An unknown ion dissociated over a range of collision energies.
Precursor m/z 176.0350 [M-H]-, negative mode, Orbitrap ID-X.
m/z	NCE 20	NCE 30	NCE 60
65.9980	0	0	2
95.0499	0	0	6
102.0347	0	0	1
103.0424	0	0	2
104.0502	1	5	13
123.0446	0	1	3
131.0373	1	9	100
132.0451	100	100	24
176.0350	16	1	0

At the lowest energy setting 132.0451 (C8H6NO-) is the base peak; at the highest, 131.0373 (C8H5NO-) is.
formula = C9H7NO3
smiles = c1(C(=O)O)c[nH]c2cc(O)ccc12
